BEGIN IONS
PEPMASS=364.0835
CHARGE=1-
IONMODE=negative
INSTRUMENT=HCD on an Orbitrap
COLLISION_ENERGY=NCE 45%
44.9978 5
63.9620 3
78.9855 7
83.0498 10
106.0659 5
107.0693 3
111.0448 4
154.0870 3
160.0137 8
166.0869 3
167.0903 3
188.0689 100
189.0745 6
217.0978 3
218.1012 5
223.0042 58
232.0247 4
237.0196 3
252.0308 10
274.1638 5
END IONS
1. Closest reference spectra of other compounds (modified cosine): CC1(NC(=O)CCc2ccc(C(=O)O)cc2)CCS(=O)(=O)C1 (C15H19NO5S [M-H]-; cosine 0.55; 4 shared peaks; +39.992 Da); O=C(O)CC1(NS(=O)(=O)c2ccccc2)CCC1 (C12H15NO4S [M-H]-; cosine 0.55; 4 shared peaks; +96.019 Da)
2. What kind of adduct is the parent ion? [M-H]-
3. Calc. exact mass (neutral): 365.0909
4. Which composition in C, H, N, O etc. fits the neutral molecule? C15H18F3NO4S
5. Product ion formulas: 223.0042 C8H6F3O2S-; 188.0689 C9H9F3N-; 83.0498 C5H7O-
6. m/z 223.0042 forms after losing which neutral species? C7H11NO2
7. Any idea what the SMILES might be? CS(=O)(=O)c1cc(CNC(=O)C2(O)CCCC2)cc(C(F)(F)F)c1
